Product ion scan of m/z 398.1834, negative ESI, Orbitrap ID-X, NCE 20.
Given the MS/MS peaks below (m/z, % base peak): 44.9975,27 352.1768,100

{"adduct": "[M+HCOO]-", "formula": "C19H23N5O2", "smiles": "O=C(NC1CCCN(c2cccnn2)C1)C1CCOC1c1cccnc1"}
